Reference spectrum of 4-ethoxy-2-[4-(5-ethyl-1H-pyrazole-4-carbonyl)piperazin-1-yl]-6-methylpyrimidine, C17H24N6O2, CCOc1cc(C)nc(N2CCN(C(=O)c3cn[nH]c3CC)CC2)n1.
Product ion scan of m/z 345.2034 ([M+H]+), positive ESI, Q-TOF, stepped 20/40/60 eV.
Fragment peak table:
peaks <- data.frame(mz = c(123.056, 345.203, 223.156, 152.083, 95.061, 180.114, 108.033, 195.124, 68.050),
  intensity = c(100, 48, 43, 19, 7, 5, 5, 3, 2),
  ion = c("C6H7N2O+", "C17H25N6O2+", "C11H19N4O+", "C7H10N3O+", "C5H7N2+", "C9H14N3O+", NA, "C9H15N4O+", "C4H6N+"))
Ion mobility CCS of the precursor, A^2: 183.4
